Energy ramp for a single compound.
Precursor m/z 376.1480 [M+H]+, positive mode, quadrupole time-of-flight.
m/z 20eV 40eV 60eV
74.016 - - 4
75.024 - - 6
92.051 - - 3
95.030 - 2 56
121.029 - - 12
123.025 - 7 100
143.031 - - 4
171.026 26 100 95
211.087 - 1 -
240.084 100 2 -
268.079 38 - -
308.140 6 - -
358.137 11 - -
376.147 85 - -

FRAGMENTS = 358.137 C19H18F2N3O2+; 268.079 C13H12F2NO3+; 240.084 C12H12F2NO2+; 171.026 C8H5F2O2+
FORMULA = C19H19F2N3O3
SMILES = O=C(NCc1ccccn1)C1CCCN1C(=O)c1ccccc1OC(F)F
